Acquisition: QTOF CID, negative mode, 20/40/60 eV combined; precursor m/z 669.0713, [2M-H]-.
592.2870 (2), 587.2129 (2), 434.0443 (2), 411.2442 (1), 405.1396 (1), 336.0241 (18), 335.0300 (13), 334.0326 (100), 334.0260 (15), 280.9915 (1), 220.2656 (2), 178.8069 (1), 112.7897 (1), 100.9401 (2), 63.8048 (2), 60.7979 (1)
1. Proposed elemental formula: C13H15ClFNO4S
